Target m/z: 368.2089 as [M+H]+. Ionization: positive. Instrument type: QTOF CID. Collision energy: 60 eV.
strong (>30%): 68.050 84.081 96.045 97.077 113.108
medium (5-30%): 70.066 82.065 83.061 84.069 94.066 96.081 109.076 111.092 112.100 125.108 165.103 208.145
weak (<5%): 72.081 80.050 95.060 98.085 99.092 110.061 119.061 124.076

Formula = C20H25N5O2
Smiles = Cc1ccc(-c2noc(C(C)N3CCN(Cc4cnoc4C)CC3)n2)cc1
